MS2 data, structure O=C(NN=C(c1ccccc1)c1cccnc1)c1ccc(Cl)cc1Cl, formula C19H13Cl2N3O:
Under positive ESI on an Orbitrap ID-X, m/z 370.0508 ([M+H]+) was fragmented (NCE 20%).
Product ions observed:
> 30 %: m/z 370.0505 [C19H14Cl2N3O+] / 172.9556 [C7H3Cl2O+]
5–30 %: m/z 199.0866 / 181.0760 [C12H9N2+]
